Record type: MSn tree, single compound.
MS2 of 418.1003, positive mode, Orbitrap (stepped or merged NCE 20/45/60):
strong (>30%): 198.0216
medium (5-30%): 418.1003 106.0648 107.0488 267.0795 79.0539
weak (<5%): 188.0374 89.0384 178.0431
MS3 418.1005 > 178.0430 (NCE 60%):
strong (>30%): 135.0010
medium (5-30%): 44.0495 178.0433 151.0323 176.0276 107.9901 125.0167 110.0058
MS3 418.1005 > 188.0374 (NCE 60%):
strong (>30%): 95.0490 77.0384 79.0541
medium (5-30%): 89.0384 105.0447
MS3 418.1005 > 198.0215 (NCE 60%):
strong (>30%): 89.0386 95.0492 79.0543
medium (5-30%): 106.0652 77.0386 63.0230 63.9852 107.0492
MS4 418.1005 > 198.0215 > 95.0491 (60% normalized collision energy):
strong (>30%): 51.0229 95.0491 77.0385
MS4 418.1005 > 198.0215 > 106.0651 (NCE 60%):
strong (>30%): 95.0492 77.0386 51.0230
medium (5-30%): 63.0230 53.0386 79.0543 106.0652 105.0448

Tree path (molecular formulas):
C18H20N5O3S2+ -(C10H12N2O3S)-> C8H8N3S+
C18H20N5O3S2+ -(C10H12N4S)-> C8H8NO3S+ -(CO3S)-> C7H8N+
1. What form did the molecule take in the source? [M+H]+
2. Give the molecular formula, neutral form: C18H19N5O3S2
3. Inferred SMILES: Cc1ccc(S(N)(=O)=O)cc1C(=O)N1CCN(c2ncnc3sccc23)CC1
